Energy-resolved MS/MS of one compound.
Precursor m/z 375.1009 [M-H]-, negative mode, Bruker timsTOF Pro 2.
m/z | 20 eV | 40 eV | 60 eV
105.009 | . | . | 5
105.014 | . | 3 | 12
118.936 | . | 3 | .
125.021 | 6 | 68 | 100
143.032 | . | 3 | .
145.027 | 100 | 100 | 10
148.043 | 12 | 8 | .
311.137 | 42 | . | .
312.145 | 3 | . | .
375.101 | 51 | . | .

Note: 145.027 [C7H4F3-] is the top peak at low CE, replaced by 125.021 [C7H3F2-] once the energy is high.
1. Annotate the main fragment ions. 148.043 C5H10NO2S-; 145.027 C7H4F3-; 125.021 C7H3F2-; 105.014 C7H2F-
2. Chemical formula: C16H19F3N2O3S
3. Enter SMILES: O=C(c1cccc(C(F)F)c1F)N1CC(S(=O)(=O)NC2CCCC2)C1
4. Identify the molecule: N-cyclopentyl-1-[3-(difluoromethyl)-2-fluorobenzoyl]azetidine-3-sulfonamide
